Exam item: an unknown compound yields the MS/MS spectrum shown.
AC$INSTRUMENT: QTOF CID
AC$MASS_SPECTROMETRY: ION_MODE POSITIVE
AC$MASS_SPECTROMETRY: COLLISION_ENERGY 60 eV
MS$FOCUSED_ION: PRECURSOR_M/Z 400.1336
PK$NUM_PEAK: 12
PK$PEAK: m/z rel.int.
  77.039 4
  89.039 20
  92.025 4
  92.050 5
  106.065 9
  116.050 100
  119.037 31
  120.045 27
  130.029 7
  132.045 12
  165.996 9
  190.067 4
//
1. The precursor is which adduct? [M+H]+
2. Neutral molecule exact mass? 399.1253
3. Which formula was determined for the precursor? C20H22N3O4S+
4. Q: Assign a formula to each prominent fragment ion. 132.045 C8H6NO+, 120.045 C7H6NO+, 119.037 C7H5NO+, 116.050 C8H6N+, 89.039 C7H5+
5. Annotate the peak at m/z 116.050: C8H6N+
6. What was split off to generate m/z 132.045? C12H16N2O3S
7. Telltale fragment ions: 77.039 = phenyl
8. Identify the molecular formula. C20H21N3O4S
9. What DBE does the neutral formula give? 12
10. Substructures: amide; aniline nitrogen; nitrile; sulfonamide; benzene ring
11. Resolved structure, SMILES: N#Cc1ccc(CS(=O)(=O)Nc2ccccc2C(=O)NCC2CCCO2)cc1
